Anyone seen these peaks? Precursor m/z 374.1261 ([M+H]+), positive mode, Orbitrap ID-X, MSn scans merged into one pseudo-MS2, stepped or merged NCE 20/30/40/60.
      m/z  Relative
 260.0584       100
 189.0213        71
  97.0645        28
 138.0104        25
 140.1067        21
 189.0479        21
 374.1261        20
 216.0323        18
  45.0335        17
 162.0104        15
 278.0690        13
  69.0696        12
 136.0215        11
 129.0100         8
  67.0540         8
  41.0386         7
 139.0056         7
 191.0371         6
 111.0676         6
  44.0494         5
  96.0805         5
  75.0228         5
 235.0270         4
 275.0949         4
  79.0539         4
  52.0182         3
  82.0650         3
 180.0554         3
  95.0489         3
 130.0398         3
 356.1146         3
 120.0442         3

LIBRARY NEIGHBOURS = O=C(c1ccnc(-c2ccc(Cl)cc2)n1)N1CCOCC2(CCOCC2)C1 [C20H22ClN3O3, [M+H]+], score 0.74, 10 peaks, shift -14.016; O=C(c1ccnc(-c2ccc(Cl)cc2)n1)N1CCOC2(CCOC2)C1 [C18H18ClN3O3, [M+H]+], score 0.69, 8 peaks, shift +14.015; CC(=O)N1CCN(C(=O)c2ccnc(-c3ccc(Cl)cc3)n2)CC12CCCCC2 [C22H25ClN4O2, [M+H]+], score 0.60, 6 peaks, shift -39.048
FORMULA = C19H20ClN3O3
FRAGMENTS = 260.0584 C13H11ClN3O+; 189.0213 C10H6ClN2+; 97.0645 C6H9O+
GROUPS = amide, benzene ring, morpholine, pyrimidine, aryl chloride
SMILES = O=C(c1ccnc(-c2ccc(Cl)cc2)n1)N1CCOC2(CCOCC2)C1
